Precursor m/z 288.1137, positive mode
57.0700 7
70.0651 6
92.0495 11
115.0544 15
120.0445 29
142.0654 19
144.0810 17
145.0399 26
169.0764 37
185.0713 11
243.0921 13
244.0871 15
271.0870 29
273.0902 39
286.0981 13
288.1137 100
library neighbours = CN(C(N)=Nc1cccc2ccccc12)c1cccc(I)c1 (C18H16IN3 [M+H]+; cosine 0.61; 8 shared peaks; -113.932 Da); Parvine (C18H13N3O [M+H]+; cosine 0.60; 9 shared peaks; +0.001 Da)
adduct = [M+H]+
formula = C18H13N3O
class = Pyridoindoles
name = Rutaecarpine
smiles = O=c1c2ccccc2nc2n1CCc1c-2[nH]c2ccccc12
main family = Rutaceae
instrument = Orbitrap ID-X
collision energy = 60% (normalized)
